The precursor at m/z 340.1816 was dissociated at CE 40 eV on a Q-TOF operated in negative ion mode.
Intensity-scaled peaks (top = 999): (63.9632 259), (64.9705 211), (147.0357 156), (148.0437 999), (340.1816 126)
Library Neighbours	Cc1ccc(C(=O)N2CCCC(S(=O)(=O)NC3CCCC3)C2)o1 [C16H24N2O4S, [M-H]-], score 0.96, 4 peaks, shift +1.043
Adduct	[M-H]-
Candidate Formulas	C15H24F5N3 (-0.5 ppm), C15H27N5O2S (+1.0 ppm), C14H31NO6S (+4.9 ppm), C17H28ClN3O2 (+5.5 ppm); 30 CHNOPSFCl formulas within 10 ppm
Formula	C15H27N5O2S
Fragments	148.0437 C5H10NO2S-; 64.9705 HO2S-; 63.9632 O2S-
Rdbe	5
Smiles	CCn1ncnc1CN1CCCC(S(=O)(=O)NC2CCCC2)C1
